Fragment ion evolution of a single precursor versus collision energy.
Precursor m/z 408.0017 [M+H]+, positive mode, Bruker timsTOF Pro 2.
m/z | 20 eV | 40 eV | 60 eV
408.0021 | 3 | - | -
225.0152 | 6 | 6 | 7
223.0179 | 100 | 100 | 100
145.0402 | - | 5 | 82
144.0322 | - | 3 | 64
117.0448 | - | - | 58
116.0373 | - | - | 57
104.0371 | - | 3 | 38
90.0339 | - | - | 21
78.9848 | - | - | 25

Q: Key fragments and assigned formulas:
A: 223.0179 C9H7N2O3S+, 145.0402 C8H5N2O+, 144.0322 C8H4N2O+, 117.0448 C7H5N2+, 116.0373 C7H4N2+, 78.9848 CH3O2S+
Q: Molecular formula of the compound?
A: C16H14BrN3O3S
Q: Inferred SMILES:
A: Cc1cc(NC(=O)c2nc(S(C)(=O)=O)n3ccccc23)ccc1Br
